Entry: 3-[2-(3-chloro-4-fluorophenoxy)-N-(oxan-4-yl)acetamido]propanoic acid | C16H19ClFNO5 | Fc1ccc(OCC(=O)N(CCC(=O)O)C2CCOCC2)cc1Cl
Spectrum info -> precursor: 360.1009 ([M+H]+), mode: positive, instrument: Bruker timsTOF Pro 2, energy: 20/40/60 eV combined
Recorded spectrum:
# m/z Height assignment
1 360.103 13 C16H20ClFNO5+
2 342.091 18 C16H18ClFNO4+
3 300.079 3 C14H16ClFNO3+
4 276.044 36 C11H12ClFNO4+
5 270.033 4 C12H10ClFNO3+
6 258.033 100 C11H10ClFNO3+
7 228.023 2 C10H8ClFNO2+
8 218.038 4 C9H10ClFNO2+
9 216.023 16 C9H8ClFNO2+
10 204.023 5 C8H8ClFNO2+
11 159.002 19 C7H5ClFO+
12 131.007 4 C6H5ClF+
13 128.991 9 C6H3ClF+
14 112.040 10
15 95.030 3 C6H4F+
16 85.066 10 C5H9O+
17 83.050 7 C5H7O+
CCS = 182.1
